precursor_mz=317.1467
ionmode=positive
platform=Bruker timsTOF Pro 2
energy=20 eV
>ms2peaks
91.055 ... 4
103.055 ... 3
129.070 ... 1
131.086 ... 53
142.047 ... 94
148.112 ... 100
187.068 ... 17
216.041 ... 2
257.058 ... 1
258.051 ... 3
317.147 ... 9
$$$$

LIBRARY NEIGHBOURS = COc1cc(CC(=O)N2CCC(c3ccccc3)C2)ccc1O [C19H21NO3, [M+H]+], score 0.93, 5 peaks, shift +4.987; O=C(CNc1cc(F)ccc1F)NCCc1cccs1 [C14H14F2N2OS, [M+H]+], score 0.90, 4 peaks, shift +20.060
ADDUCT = [M+H]+
FORMULA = C18H18F2N2O
FRAGMENTS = 187.068 C8H9F2N2O+, 148.112 C10H14N+, 142.047 C7H6F2N+, 131.086 C10H11+
SMILES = O=C(CNc1cc(F)ccc1F)NCC1(c2ccccc2)CC1
